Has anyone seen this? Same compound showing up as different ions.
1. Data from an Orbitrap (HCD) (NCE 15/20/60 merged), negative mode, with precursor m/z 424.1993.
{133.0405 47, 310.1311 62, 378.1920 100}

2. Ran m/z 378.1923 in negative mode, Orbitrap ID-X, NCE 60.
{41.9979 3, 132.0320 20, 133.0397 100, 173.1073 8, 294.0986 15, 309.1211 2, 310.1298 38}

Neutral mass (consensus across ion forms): 379.2011 from 424.1993 as [M+HCOO]-, 379.1996 from 378.1923 as [M-H]-
- What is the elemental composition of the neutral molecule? C21H25N5O2
- Note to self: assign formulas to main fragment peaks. from the [M+HCOO]- precursor, 378.1920 C21H24N5O2-; 310.1311 C16H16N5O2-; 133.0405 C7H5N2O-
- Structural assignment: CN(C)c1cc(CNC(=O)c2ccc3c(c2)[nH]c(=O)n3C2CCCC2)ccn1
- Name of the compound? 1-cyclopentyl-N-{[2-(dimethylamino)pyridin-4-yl]methyl}-2-oxo-2,3-dihydro-1H-1,3-benzodiazole-5-carboxamide
